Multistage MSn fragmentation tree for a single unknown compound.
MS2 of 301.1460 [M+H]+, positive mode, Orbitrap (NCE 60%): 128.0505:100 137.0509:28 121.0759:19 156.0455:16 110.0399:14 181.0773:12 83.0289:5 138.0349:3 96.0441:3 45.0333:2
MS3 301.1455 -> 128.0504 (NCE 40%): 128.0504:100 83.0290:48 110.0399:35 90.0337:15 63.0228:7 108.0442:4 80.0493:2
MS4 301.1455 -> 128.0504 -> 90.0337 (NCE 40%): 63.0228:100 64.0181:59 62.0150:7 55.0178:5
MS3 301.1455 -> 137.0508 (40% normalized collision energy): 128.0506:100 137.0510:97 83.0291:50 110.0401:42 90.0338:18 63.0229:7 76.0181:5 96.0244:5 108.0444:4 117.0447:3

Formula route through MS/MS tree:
C16H18FN4O+ -(C9H12N2O)-> C7H6FN2+
{"formula": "C16H17FN4O", "smiles": "C1CN(C(=O)c2ccc(F)c(C)n2)CCN1c1ccccn1"}
